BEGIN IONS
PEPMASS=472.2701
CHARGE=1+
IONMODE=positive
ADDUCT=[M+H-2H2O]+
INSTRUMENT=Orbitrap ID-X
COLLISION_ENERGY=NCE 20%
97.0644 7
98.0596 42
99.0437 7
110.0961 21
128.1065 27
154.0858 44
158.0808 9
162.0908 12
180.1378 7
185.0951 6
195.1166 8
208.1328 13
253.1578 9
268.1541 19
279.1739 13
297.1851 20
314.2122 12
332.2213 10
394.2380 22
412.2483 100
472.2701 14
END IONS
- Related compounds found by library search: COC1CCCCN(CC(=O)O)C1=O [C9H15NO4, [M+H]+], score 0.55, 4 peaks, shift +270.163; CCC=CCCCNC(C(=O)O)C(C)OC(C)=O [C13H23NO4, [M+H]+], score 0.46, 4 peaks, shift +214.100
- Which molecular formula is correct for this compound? C27H41NO8
- Major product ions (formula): 412.2483 C25H34NO4+, 394.2380 C25H32NO3+, 297.1851 C20H25O2+, 268.1541 C14H22NO4+, 154.0858 C8H12NO2+, 128.1065 C7H14NO+, 110.0961 C7H12N+, 98.0596 C5H8NO+
- Which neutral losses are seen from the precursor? C2H4O2 (acetic acid) to 412.2483
- Any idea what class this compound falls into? Fatty Acyls
- Anyone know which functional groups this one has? ester; amide; alcohol; epoxide
- What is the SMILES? CC(=O)OC(C)C=CC(=O)NC1CC(C)C(CC=C(C)C=CC2OC(C)(O)CC3(CO3)C2O)OC1C
